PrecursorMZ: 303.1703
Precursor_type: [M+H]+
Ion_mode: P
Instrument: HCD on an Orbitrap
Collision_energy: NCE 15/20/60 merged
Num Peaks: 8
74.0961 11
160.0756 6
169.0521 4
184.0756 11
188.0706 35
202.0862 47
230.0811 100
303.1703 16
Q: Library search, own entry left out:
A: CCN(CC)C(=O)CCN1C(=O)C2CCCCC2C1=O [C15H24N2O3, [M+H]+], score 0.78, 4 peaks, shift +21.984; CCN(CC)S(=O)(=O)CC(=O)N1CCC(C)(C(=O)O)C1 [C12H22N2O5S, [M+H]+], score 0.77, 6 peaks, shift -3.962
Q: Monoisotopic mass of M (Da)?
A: 302.1630
Q: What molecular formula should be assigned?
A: C17H22N2O3
Q: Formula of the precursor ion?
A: C17H23N2O3+
Q: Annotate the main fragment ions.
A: 230.0811 C13H12NO3+; 202.0862 C12H12NO2+; 188.0706 C11H10NO2+; 184.0756 C12H10NO+; 74.0961 C4H12N+
Q: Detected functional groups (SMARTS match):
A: amide, methoxy, benzene ring, pyridine
Q: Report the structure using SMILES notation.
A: O=c1[nH]c2ccc(OC)cc2cc1CCC(=O)N(C)CCC
